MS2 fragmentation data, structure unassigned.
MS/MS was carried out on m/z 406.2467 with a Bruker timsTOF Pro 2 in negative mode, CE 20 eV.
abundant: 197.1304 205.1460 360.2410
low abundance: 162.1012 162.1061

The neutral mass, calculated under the [M+HCOO]- assumption, is 406.2467 - 44.9982 = 361.2485 Da.
Entry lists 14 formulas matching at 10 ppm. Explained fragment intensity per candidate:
C19H31N5O2 +2.0 ppm, 100%
C17H36N3O3P -2.6 ppm, 100%
C14H29F2N9 -8.0 ppm, 100%
C17H30F3N5 +8.8 ppm, 100%
Coverage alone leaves C19H31N5O2 and C14H29F2N9 tied. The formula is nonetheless C19H31N5O2 (+2.0 ppm, RDBE 7).
Assigned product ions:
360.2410 C19H30N5O2-, loss of formic acid from the adduct (CH2O2)
205.1460 C11H17N4-, loss of C9H15NO4
197.1304 C10H17N2O2-, loss of C10H15N3O2
Q: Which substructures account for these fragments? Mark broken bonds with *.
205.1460 *N1CCn2c(C3CCCC3)nnc2C1C
With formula C19H31N5O2, the structure that explains the spectrum is CCC(C)C(NC(C)=O)C(=O)N1CCn2c(C3CCCC3)nnc2C1C.
